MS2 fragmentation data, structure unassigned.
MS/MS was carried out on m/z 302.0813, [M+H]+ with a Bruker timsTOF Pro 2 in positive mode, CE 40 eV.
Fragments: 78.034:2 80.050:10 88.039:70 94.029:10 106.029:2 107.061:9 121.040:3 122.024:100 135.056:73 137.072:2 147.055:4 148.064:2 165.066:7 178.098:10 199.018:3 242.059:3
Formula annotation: C11H15N3O5S. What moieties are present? ester, amide, sulfonamide, pyridine. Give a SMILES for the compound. CNS(=O)(=O)c1ccc(C(=O)NCCOC(C)=O)cn1. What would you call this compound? 2-{[6-(methylsulfamoyl)pyridin-3-yl]formamido}ethyl acetate.
